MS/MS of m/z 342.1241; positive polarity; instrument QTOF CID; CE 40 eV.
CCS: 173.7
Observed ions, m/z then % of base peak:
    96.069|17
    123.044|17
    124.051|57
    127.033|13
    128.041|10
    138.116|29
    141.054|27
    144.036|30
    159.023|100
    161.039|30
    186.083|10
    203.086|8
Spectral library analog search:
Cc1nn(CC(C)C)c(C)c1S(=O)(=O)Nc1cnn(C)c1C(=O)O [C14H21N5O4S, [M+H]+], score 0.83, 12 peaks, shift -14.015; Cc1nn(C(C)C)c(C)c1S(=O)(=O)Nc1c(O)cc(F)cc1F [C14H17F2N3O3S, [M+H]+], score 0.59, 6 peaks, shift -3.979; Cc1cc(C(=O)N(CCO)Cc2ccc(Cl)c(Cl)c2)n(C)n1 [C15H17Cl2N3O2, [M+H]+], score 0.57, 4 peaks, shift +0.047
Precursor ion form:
[M+H]+
Formula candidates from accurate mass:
C13H16F5N3O2 (+1.6 ppm), C13H19N5O4S (+3.1 ppm), C12H21ClF5NO2 (-3.7 ppm); 63 CHNOPSFCl formulas within 10 ppm
What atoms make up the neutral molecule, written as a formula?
C13H19N5O4S
Structural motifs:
carboxylic acid, sulfonamide, pyrazole
Which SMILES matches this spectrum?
Cc1nn(C(C)C)c(C)c1S(=O)(=O)Nc1cnn(C)c1C(=O)O
